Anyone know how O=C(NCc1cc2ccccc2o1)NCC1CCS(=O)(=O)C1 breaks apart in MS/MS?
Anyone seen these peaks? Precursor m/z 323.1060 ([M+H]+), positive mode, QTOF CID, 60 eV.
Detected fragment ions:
HIGH [30-100%]	131.050 [C9H7O+]
MID [5-30%]	77.039 [C6H5+]; 103.055 [C8H7+]; 133.032 [C5H9O2S+]
LOW [0-5%]	105.032
CCS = 172.3
